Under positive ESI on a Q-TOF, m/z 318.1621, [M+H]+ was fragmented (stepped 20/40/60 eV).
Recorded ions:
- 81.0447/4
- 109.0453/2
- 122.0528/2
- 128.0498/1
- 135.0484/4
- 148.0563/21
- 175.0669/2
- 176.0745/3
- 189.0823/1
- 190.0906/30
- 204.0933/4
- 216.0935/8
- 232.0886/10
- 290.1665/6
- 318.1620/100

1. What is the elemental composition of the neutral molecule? C17H20FN3O2
2. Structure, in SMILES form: Cc1nccn1-c1ccc(CNC(=O)C2OCCC2C)cc1F
